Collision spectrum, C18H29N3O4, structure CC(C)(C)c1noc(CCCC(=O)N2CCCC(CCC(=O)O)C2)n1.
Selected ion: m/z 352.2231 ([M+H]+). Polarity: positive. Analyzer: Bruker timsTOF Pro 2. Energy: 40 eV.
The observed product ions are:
95.087; 3 / 96.082; 30 / 111.057; 3 / 139.051; 8 / 140.108; 68 / 158.119; 44 /
195.114; 5 / 226.145; 100 / 254.140; 4
